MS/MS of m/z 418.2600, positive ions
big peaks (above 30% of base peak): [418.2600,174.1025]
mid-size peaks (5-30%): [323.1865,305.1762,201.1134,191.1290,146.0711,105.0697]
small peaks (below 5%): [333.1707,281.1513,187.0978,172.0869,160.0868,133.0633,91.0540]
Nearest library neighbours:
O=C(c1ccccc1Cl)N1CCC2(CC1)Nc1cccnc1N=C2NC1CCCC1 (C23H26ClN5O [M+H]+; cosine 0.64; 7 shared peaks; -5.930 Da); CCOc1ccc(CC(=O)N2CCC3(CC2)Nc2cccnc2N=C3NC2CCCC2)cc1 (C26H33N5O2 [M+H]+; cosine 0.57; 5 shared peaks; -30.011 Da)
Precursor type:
[M+H]+
Which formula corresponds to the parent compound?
C25H31N5O
What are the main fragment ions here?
323.1865 C19H23N4O+, 305.1762 C19H21N4+, 201.1134 C11H13N4+, 191.1290 C10H15N4+, 187.0978 C10H11N4+, 174.1025 C10H12N3+, 146.0711 C8H8N3+, 105.0697 C8H9+
Assign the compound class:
Piperidines
Resolved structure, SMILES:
O=C(CCc1ccccc1)N1CCCC2(C1)Nc1cccnc1N=C2NC1CCCC1
Instrument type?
Orbitrap ID-X
Collision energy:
NCE 20/45/60 merged
